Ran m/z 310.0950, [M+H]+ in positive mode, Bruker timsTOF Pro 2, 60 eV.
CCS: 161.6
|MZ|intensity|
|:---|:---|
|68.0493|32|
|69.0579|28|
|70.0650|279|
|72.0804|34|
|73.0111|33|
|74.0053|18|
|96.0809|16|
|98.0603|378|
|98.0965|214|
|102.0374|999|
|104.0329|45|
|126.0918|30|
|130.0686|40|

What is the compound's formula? C10H14F3N5OS. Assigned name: 1-(pyrrolidin-1-yl)-2-{[1-(2,2,2-trifluoroethyl)-1H-1,2,3,4-tetrazol-5-yl]sulfanyl}propan-1-one. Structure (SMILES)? CC(Sc1nnnn1CC(F)(F)F)C(=O)N1CCCC1.
